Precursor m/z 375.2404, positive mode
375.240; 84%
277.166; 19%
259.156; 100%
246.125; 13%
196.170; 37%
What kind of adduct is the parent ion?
[M+H]+
What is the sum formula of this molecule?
C20H30N4O3
What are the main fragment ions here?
277.166 C14H21N4O2+; 259.156 C14H19N4O+; 246.125 C13H16N3O2+; 196.170 C12H22NO+
Proposed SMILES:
C(=O)(C(C)C(C)C)N1CCCCC1CN(C)C(=O)c1cccc(C(N)=O)n1
Instrument:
Bruker timsTOF Pro 2
Energy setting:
20 eV
CCS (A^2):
184.9
